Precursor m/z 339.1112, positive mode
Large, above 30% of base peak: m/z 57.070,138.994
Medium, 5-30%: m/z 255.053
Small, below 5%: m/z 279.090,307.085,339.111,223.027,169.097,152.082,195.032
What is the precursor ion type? [M+H]+. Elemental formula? C16H19ClN2O4. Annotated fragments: 307.085 C15H16ClN2O3+, 279.090 C14H16ClN2O2+, 255.053 C11H12ClN2O3+, 138.994 C7H4ClO+, 57.070 C4H9+. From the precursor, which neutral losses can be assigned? CH4O (methanol) to 307.085. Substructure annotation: ester, amide, alcohol, methoxy, benzene ring, aryl chloride. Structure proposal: C1C(C(=O)OC)=NN(C(=O)c2cccc(Cl)c2)C1(O)C(C)(C)C. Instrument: Orbitrap ID-X. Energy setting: NCE 20%.
